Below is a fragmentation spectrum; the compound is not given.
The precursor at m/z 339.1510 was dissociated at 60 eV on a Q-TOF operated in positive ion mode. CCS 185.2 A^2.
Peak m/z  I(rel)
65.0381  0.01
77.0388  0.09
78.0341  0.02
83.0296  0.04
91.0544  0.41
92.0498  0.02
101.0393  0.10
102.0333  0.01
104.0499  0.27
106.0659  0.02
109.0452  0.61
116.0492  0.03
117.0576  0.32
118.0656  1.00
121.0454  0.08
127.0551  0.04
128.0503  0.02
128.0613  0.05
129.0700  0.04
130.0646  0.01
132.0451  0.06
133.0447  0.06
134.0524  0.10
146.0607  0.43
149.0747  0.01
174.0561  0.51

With [M+H]+ as the ion type, we get M = 339.1510 - 1.0073 = 338.1437.
Elemental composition C20H19FN2O2 (+2.0 ppm, RDBE 12), picked from 53 formulas within 10 ppm.
Fragment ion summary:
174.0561 C10H8NO2+, loss of C10H12FN
134.0524 C9H7F+, loss of C11H13N2O2
118.0656 C8H8N+, loss of C12H12FNO2
117.0576 C8H7N+, loss of C12H13FNO2
109.0452 C7H6F+, loss of C13H14N2O2; fluorobenzyl
104.0499 C7H6N+, loss of C13H14FNO2
91.0544 C7H7+, loss of C13H13FN2O2; benzyl/tropylium
Identified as O=C1CCc2cc(C(=O)NCC3(c4cccc(F)c4)CC3)ccc2N1 (molecular formula C20H19FN2O2).
